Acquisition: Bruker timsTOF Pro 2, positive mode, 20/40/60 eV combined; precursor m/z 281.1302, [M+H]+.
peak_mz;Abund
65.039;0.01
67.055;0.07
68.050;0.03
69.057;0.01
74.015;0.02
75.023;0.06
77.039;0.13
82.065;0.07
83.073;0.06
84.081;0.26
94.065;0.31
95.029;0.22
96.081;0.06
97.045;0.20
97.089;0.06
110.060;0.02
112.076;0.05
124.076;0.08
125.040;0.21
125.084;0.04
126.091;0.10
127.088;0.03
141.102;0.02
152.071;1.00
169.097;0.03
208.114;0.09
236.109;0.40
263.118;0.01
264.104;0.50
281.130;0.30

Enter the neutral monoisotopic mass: 280.1223. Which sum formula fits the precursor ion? C14H18FN2O3+. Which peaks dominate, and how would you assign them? 264.104 C14H15FNO3+; 236.109 C13H15FNO2+; 152.071 C8H10NO2+. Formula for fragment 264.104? C14H15FNO3+. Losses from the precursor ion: H3N (ammonia) to 264.104, CH3NO (formamide (or NH3 + CO)) to 236.109. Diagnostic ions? 84.081 = tetrahydropyridinium (piperidine type); 77.039 = phenyl. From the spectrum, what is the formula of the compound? C14H17FN2O3. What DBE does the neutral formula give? 7. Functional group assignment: amide, benzene ring, piperidine, aryl fluoride. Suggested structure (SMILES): c1(F)ccccc1OCC(=O)N1CCCC(C(N)=O)C1.
